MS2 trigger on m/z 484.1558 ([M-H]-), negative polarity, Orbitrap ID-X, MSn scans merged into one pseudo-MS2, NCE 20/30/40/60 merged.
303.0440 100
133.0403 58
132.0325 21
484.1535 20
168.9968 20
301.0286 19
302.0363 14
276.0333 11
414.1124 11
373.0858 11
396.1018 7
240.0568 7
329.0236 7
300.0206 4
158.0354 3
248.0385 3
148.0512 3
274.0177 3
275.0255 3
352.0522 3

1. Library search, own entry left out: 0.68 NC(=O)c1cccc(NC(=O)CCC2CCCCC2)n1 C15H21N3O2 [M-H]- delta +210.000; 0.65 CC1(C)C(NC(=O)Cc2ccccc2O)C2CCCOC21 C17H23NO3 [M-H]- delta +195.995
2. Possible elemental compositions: C24H25ClFN5O3 (+0.2 ppm), C20H34F2NO4PS2 (-0.9 ppm), C20H29ClF4N3O2P (+1.8 ppm); 154 CHNOPSFCl formulas within 5 ppm
3. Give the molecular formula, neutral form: C24H25ClFN5O3
4. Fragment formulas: 373.0858 C21H14ClN4O-
5. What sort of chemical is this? Diazanaphthalenes / Benzodiazines
6. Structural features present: amide, tertiary amine, aniline nitrogen, benzene ring, pyrimidine, aryl fluoride, aryl chloride
7. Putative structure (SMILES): CN(C)CC=CC(=O)Nc1cc2c(Nc3ccc(F)c(Cl)c3)ncnc2cc1OC1CCOC1
8. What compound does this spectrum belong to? Afatinib
